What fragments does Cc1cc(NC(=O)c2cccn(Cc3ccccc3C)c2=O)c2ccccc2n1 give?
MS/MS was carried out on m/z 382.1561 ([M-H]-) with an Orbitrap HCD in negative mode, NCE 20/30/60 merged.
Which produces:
91.0292:34 157.0757:38 198.0908:79 232.0862:76 278.0910:36 338.1636:91 382.1533:100
